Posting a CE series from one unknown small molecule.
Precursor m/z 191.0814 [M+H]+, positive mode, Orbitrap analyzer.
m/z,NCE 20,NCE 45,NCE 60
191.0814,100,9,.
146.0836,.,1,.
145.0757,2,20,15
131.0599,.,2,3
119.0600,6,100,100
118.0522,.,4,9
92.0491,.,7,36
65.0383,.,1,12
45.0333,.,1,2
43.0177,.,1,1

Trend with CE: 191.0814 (C10H11N2O2+) dominant early, 119.0600 (C7H7N2+) dominant late.
Interpreted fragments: 145.0757 C9H9N2+, 119.0600 C7H7N2+
What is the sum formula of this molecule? C10H10N2O2
Proposed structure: CC(C(=O)O)n1cnc2ccccc21
